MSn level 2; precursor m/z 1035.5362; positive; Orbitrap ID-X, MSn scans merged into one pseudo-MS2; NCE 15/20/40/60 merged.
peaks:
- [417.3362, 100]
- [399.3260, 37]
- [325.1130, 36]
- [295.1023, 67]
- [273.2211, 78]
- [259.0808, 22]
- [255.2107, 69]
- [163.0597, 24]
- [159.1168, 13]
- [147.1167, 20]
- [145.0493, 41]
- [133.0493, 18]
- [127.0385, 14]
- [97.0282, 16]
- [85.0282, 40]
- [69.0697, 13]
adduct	[M+H]+
formula	C50H82O22
rdbe	10
groups	alcohol, glycoside, steroid-type tetracycle
smiles	CC1CCC2(OC1)OC1CC3C4CCC5CC(OC6OC(CO)C(OC7OC(COC8OCC(O)C(O)C8O)C(OC8OC(CO)C(O)C(O)C8O)C(O)C7O)C(O)C6O)CCC5(C)C4CCC3(C)C1C2C
reported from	Asparagus filicinus
